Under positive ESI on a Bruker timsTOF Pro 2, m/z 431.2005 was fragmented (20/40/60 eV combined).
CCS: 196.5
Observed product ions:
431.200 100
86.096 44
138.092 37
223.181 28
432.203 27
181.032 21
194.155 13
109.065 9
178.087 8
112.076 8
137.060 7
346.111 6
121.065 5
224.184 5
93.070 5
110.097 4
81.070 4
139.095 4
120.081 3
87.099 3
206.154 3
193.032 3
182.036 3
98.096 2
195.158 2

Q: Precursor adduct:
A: [M+H]+
Q: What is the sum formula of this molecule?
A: C23H30N2O4S
Q: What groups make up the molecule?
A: amide; thioether; benzene ring; piperidine
Q: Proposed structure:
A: O=C(CSc1ccc2c(c1)OCCO2)N1CCC2(CC1)CC2C(=O)N1CCCCC1
